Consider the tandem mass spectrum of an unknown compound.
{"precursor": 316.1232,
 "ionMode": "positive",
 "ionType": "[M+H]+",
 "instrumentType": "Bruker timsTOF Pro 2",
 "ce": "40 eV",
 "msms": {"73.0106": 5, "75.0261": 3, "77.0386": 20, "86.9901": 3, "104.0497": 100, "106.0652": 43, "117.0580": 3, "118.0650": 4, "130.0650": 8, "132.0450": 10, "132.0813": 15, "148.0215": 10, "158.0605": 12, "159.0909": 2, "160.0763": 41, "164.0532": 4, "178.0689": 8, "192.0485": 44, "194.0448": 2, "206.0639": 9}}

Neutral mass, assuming [M+H]+: 316.1232 - 1.0073 = 315.1159 Da.
Exam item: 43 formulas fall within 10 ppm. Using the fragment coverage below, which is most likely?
C15H17N5OS +1.7 ppm, 98%
C12H18FN5O2S -1.9 ppm, 99%
C13H22N3O2PS -3.5 ppm, 99%
Result: C15H17N5OS (+1.7 ppm, RDBE 10). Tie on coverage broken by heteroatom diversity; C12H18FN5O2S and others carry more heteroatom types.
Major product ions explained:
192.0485 C10H10NOS+, loss of C5H8N4
160.0763 C10H10NO+, loss of C5H8N4S
158.0605 C10H8NO+, loss of C5H10N4S
132.0813 C9H10N+, loss of C6H8N4OS
106.0652 C7H8N+, loss of C8H10N4OS
104.0497 C7H6N+, loss of C8H12N4OS
77.0386 C6H5+, loss of C9H13N5OS; phenyl
Putative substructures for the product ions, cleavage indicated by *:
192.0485 *SC1CCN(c2ccccc2)C1=O
160.0763 *C1CCN(c2ccccc2)C1=O
158.0605 *C1CCN(c2ccccc2)C1=O
106.0652 *CN(*)c1ccccc1
Identified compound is 3-{[(1-cyclopropyl-1H-1,2,3,4-tetrazol-5-yl)methyl]sulfanyl}-1-phenylpyrrolidin-2-one; C15H17N5OS; O=C1C(SCc2nnnn2C2CC2)CCN1c1ccccc1
